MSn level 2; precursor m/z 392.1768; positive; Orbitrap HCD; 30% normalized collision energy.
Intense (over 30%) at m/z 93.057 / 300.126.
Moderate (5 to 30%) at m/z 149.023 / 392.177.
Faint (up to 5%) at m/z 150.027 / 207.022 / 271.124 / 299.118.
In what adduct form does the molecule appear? [M+H]+
Monoisotopic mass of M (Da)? 391.1685
Formula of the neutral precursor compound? C26H21N3O
Molecular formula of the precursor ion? C26H22N3O+
Index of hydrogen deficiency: 18
What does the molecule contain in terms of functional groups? lactam, benzene ring, pyridine
Molecular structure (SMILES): O=C1N(c2ccccc2)c2ccccc2C1(Cc1ccncc1)Cc1ccncc1
Name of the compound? Linopirdine
